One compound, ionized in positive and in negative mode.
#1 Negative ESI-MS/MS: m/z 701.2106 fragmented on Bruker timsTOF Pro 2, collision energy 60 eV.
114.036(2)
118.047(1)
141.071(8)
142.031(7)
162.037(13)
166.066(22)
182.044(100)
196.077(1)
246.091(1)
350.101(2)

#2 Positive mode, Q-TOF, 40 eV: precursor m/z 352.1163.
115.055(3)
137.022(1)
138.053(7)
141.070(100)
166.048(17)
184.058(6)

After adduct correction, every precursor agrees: 351.1089 from 701.2106 as [2M-H]-; 351.1090 from 352.1163 as [M+H]+.
formula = C18H16F3NO3
fragments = from the [2M-H]- precursor, 182.044 C6H7F3NO2-, 166.066 C12H8N-, 162.037 C6H6F2NO2-, 142.031 C6H5FNO2-, 141.071 C11H9-
smiles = C(F)(F)(F)C1CN(C(=O)Cc2cccc3ccccc23)CC1C(=O)O
